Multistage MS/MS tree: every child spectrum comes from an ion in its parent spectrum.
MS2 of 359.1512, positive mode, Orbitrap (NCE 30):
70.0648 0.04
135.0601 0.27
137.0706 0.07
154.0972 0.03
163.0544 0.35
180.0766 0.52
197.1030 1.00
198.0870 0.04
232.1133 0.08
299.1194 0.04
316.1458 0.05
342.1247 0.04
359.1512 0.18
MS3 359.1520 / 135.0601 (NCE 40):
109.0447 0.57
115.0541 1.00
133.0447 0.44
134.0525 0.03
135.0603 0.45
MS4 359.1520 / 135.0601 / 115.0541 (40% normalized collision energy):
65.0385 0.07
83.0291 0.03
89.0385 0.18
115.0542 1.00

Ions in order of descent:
C18H20FN4O3+, minus C9H12N4O3 gives C9H8F+, minus FH gives C9H7+
Adduct	[M+H]+
Formula	C18H19FN4O3
Smiles	c1ccc(C=CCC(=O)NC2CCN(c3cc(=O)[nH]c(=O)[nH]3)C2)c(F)c1
